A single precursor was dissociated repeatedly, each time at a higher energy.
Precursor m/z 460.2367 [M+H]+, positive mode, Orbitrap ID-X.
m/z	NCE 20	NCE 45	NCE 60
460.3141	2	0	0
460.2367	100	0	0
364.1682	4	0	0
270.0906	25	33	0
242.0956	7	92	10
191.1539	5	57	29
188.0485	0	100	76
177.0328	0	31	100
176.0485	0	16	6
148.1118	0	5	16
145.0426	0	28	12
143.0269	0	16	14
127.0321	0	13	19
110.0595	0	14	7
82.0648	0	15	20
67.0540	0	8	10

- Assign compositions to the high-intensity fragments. 270.0906 C11H16N3O3S+, 242.0956 C10H16N3O2S+, 191.1539 C12H19N2+, 188.0485 C6H10N3O2S+, 176.0485 C5H10N3O2S+, 148.1118 C10H14N+, 145.0426 C5H9N2OS+, 143.0269 C5H7N2OS+
- What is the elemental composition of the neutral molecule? C23H33N5O3S
- Report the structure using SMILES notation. CCn1cnc(S(=O)(=O)N2CCC(C(=O)N3CCN(c4cc(C)ccc4C)CC3)CC2)c1
- Compound: 1-(2,5-DIMETHYLPHENYL)-4-{1-[(1-ETHYL-1H-IMIDAZOL-4-YL)SULFONYL]PIPERIDINE-4-CARBONYL}PIPERAZINE
